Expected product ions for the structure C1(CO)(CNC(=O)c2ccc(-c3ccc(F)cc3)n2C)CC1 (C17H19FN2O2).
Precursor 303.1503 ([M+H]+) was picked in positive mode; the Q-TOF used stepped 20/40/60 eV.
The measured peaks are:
{"mzs": [84.0809, 127.0547, 133.0455, 146.0532, 147.0609, 174.0719, 176.0872, 202.0671, 285.1406, 303.1493],
 "intensities": [3, 3, 58, 2, 5, 3, 2, 100, 12, 2],
 "assignment": ["C5H10N+", "", "", "", "", "C11H9FN+", "C11H11FN+", "C12H9FNO+", "C17H18FN2O+", "C17H20FN2O2+"]}
